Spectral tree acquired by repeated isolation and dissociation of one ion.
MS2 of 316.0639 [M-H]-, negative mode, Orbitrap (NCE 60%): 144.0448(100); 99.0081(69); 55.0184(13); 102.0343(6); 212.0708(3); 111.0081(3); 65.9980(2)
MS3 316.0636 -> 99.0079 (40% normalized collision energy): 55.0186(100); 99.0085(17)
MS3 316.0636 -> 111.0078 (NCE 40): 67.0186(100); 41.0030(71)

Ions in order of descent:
C16H14NO4S- -(C12H11NOS)-> C4H3O3-
C16H14NO4S- -(C11H11NOS)-> C5H3O3-
Which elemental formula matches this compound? C16H15NO4S
Proposed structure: O=C(O)CC1CC(C(=O)c2ccccc2)=C2SCCN2C1=O
